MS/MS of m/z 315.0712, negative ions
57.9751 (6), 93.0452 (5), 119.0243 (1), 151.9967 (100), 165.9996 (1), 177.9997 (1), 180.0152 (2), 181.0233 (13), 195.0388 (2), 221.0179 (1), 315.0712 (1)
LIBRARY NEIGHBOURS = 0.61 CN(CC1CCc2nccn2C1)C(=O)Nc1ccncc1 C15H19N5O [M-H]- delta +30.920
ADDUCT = [M-H]-
FORMULA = C15H13FN4OS
SMILES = CN(CC(=O)Nc1cccnc1)c1nc2c(F)cccc2s1
INSTRUMENT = Orbitrap ID-X
COLLISION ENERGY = NCE 45%
